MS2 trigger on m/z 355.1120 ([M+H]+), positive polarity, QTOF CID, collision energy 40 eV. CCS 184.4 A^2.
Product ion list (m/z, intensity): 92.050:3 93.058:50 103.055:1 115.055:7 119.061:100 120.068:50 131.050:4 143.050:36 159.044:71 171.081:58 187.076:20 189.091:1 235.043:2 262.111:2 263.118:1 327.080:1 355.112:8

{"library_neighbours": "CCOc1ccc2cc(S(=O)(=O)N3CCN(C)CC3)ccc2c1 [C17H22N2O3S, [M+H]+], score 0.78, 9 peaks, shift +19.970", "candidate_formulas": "C17H23O4PS (-2.1 ppm), C19H18N2O3S (+2.6 ppm), C14H19ClN6OS (+5.0 ppm), C17H17F3N2OS (+9.5 ppm); 108 CHNOPSFCl formulas within 10 ppm", "formula": "C19H18N2O3S", "fragments": "171.081 C12H11O+; 143.050 C10H7O+; 120.068 C7H8N2+; 119.061 C7H7N2+; 115.055 C9H7+; 93.058 C6H7N+", "smiles": "CCOc1ccc(S(=O)(=O)N2CCc3cnccc32)c2ccccc12"}
